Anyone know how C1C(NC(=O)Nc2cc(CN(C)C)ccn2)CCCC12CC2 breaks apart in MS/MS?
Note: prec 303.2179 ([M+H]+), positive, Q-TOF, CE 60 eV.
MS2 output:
[67.0547, 7] [78.0340, 33] [79.0544, 4] [80.0499, 5] [95.0611, 100] [107.0622, 6] [108.0685, 10] [121.0407, 20]
